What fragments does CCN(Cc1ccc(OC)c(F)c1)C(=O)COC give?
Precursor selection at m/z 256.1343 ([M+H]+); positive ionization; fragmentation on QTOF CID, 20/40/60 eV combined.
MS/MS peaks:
77.040 (6), 96.038 (7) "C6H5F+"
105.034 (5), 109.045 (2) "C7H6F+"
139.057 (100) "C8H8FO+"
